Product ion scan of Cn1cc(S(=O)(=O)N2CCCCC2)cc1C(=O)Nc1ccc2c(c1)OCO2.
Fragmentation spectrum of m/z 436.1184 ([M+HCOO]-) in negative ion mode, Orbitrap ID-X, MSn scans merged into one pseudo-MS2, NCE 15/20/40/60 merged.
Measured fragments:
S (above 30% of base peak): 141.997 [C5H4NO2S-]; 144.012 [C5H6NO2S-]; 227.086 [C10H15N2O2S-]; 390.113 [C18H20N3O5S-]
M (5-30%): 63.962 [O2S-]; 134.025 [C7H4NO2-]; 143.005 [C5H5NO2S-]; 148.044 [C5H10NO2S-]
